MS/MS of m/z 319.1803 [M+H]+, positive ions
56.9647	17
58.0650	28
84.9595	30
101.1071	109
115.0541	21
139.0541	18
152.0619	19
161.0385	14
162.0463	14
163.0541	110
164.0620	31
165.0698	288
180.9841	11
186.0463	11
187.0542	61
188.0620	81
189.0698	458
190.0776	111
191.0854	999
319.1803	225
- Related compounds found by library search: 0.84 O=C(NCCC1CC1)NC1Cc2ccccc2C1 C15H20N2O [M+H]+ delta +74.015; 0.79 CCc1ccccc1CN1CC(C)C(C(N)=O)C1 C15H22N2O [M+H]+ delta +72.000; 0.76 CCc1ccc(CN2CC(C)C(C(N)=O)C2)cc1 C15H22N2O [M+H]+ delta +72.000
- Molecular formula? C21H22N2O
- Calc. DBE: 12
- Structure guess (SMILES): CN1CCN(C(=O)C2c3ccccc3C=Cc3ccccc32)CC1
- Which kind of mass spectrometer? Orbitrap ID-X, MSn scans merged into one pseudo-MS2
- Collision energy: merged NCE 20/30/40/60
